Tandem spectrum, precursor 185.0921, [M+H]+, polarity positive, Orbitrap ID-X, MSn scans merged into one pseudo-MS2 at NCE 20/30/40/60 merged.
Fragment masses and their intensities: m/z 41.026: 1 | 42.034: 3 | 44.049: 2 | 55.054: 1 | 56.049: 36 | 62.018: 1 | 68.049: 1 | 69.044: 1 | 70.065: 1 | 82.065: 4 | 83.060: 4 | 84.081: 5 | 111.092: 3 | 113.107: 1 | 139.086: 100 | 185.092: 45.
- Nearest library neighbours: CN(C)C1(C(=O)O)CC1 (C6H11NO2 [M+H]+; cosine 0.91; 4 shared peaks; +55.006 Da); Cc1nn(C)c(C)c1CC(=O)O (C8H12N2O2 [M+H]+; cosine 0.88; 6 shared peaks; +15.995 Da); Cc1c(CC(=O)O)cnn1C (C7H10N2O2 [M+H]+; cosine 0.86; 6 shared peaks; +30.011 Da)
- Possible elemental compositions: C8H12N2O3 (+0.2 ppm), C6H14F2N2S (+1.3 ppm)
- Anyone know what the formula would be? C8H12N2O3
- Best-matching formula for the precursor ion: C8H13N2O3+
- Calculate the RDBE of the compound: 4
- Top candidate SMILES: O=C(O)CN1CCN(C2CC2)C1=O
